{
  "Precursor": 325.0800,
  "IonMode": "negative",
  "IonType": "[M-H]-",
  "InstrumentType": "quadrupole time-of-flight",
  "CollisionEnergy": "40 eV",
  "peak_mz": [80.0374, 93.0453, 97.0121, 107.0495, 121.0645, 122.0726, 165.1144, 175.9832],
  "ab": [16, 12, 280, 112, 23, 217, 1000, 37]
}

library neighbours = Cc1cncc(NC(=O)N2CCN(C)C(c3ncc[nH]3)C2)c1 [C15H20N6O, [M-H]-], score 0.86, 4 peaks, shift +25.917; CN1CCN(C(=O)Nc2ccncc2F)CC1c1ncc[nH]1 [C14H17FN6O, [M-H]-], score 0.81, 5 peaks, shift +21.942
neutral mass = 326.0871
formula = C13H18N4O2S2
rdbe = 7
groups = tertiary amine, sulfonamide, piperazine, thiophene, imidazole
smiles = Cc1ccc(S(=O)(=O)N2CCN(C)C(c3ncc[nH]3)C2)s1
name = 2-(1H-imidazol-2-yl)-1-methyl-4-[(5-methylthiophen-2-yl)sulfonyl]piperazine
